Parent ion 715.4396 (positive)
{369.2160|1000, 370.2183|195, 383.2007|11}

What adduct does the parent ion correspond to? [2M+Na]+
What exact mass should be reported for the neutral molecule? 346.2256
Provide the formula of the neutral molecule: C20H30N2O3
Major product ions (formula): 369.2160 C20H30N2NaO3+
Which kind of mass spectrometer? Bruker timsTOF Pro 2
Energy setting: 20/40/60 eV combined
CCS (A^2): 280.9
